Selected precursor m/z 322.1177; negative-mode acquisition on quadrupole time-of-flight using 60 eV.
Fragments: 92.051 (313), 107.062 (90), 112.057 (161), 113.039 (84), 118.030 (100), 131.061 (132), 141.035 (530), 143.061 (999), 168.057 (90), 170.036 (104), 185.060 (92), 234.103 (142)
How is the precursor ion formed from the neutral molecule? [M-H]-. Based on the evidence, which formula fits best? C16H16F3N3O. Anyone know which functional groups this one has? amide; benzene ring; piperidine; pyrazole; trifluoromethyl. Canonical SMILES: O=C(c1cc(-c2ccccc2)[nH]n1)N1CCCC(C(F)(F)F)C1. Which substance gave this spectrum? 1-(5-phenyl-1H-pyrazole-3-carbonyl)-3-(trifluoromethyl)piperidine.
